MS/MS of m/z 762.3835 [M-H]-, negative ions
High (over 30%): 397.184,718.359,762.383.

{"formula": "C39H53N7O9", "class": "Amino acids, peptides, and analogues", "smiles": "CCC(C)C1NC(=O)C2CCCN2C(=O)C(C(C)C)NC(=O)c2ccccc2NC(=O)C(Cc2ccc(O)cc2)NC(=O)C(C)NC(=O)C(C(C)O)NC1=O", "instrument": "Orbitrap ID-X", "collision_energy": "20% (normalized)"}
